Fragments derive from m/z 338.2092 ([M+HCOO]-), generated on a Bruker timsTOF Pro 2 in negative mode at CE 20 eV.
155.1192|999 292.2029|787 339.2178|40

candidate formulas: C13H28FN3O3 (-1.6 ppm), C16H27N3O2 (+2.3 ppm), C9H24FN9O (+7.5 ppm); 8 CHNOPSFCl formulas within 10 ppm
formula: C16H27N3O2
fragments: 292.2029 C16H26N3O2-; 155.1192 C8H15N2O-
groups: amide; urea
smiles: O=C(NCCNC(=O)C1CCCC1)NC(C1CC1)C1CC1
name: N-(2-{[(dicyclopropylmethyl)carbamoyl]amino}ethyl)cyclopentanecarboxamide
